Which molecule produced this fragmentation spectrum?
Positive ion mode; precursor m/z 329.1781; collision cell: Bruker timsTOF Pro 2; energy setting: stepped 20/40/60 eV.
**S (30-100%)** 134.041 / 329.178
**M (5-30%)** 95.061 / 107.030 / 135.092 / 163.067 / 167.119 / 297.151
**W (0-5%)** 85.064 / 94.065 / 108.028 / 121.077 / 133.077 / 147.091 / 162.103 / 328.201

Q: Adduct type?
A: [M+H]+
Q: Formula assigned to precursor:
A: C18H22FN4O+
Q: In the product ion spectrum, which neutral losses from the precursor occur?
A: CH4O (methanol) to 297.151
Q: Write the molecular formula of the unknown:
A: C18H21FN4O
Q: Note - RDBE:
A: 10
Q: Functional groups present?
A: methoxy, tertiary amine, nitrile, benzene ring, pyrrolidine, pyrazole, aryl fluoride
Q: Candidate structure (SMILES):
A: COCC1CN(Cc2ccc(F)c(C#N)c2)CC1c1cnn(C)c1
